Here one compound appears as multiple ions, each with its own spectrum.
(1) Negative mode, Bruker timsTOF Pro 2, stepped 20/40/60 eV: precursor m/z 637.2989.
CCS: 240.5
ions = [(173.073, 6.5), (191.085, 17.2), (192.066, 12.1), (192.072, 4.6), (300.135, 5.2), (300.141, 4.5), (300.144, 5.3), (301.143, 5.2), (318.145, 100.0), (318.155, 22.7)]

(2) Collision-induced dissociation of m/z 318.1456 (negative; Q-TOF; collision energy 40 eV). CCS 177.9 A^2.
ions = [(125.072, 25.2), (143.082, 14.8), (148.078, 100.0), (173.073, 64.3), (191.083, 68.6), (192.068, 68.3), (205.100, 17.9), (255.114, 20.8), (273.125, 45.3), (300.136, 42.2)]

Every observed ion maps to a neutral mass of 319.1531 from 637.2989 as [2M-H]-; 319.1529 from 318.1456 as [M-H]-.
FORMULA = C16H21N3O4
FRAGMENTS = from the [M-H]- precursor, 300.136 C16H18N3O3-; 273.125 C15H17N2O3-; 191.083 C10H11N2O2-; 173.073 C10H9N2O-; 148.078 C9H10NO-
SMILES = c12[nH]c(=O)c(C(=O)N3CCCC(O)(C(N)=O)C3)cc1CCCC2
